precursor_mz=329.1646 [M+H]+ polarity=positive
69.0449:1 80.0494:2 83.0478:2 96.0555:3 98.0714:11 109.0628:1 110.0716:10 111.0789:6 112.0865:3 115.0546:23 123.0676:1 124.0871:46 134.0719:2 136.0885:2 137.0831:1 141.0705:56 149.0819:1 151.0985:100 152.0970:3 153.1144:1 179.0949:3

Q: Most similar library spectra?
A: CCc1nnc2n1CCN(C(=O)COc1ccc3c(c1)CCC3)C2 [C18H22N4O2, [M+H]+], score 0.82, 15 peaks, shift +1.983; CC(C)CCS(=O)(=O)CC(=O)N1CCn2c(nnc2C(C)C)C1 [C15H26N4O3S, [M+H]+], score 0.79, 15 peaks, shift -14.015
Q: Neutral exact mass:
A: 328.1569
Q: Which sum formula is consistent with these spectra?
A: C14H24N4O3S
Q: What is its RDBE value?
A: 5
Q: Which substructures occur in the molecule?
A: amide, sulfone
Q: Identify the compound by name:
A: 1-{3-ethyl-5H,6H,7H,8H-[1,2,4]triazolo[4,3-a]pyrazin-7-yl}-2-(3-methylbutanesulfonyl)ethan-1-one
Q: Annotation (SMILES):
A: CCc1nnc2n1CCN(C(=O)CS(=O)(=O)CCC(C)C)C2
Q: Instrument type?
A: Bruker timsTOF Pro 2
Q: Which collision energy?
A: 60 eV
Q: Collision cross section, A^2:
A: 176.7
